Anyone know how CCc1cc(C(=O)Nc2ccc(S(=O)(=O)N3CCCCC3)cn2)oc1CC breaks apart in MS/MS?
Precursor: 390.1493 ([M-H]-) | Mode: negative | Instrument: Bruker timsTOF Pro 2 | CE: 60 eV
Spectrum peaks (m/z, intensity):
{"data": [[91.030,100],[92.039,26],[118.017,34],[119.026,44],[123.081,66],[145.041,55],[155.999,17],[159.056,18],[170.049,18],[185.072,69],[191.083,66],[199.100,33],[213.067,39],[225.102,27],[227.082,73],[242.107,50]]}
Collision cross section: 207.7
